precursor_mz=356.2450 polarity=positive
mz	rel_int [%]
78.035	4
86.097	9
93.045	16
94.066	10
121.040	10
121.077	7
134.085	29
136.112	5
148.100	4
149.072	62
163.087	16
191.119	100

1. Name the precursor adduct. [M+H]+
2. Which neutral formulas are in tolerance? C20H29N5O (+1.4 ppm), C20H37NS2 (+2.8 ppm), C17H35F2NO2S (+5.8 ppm); 19 CHNOPSFCl formulas within 10 ppm
3. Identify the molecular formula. C20H29N5O
4. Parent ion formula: C20H30N5O+
5. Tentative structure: C1CCN(C(=O)c2ccc(N(CC)CCC)nc2)CC1c1nccn1C
6. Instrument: Bruker timsTOF Pro 2
7. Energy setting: 60 eV
8. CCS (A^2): 195.2
